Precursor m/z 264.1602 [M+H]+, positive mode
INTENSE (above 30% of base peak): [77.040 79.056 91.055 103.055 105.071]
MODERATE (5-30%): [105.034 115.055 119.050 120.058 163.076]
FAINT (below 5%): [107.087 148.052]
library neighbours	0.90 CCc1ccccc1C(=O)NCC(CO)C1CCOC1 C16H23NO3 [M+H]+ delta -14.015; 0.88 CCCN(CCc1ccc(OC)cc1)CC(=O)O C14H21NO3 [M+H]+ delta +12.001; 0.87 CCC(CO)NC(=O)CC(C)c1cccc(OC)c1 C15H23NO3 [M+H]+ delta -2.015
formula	C15H21NO3
fragments	105.071 C8H9+; 91.055 C7H7+; 77.040 C6H5+
diagnostic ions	105.034 = benzoyl; 77.040 = phenyl
groups	amide, alcohol, methoxy, benzene ring, pyrrolidine
smiles	COc1c(C)cc(C(=O)N2CCCC2CO)cc1C
instrument	Bruker timsTOF Pro 2
collision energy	60 eV
ccs	164.8
